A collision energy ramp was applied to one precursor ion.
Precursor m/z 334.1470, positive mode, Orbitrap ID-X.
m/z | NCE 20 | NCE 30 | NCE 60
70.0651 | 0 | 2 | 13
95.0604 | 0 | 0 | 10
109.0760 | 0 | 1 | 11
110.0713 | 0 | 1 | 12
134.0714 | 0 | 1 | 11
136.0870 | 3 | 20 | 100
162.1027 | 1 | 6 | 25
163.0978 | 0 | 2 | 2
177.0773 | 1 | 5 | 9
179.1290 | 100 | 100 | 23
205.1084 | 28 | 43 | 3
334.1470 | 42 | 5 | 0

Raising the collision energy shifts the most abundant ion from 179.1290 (C9H15N4+) to 136.0870 (C7H10N3+).
Which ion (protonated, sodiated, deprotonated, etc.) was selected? [M+H]+. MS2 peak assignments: 205.1084 C10H13N4O+, 179.1290 C9H15N4+, 162.1027 C9H12N3+, 136.0870 C7H10N3+, 134.0714 C7H8N3+, 110.0713 C5H8N3+, 70.0651 C4H8N+. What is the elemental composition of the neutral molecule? C16H17F2N5O. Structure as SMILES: Cc1ccc(N2CCN(C(=O)Nc3cc(F)cc(F)c3)CC2)nn1. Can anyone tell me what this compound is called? N-(3,5-difluorophenyl)-4-(6-methylpyridazin-3-yl)piperazine-1-carboxamide.
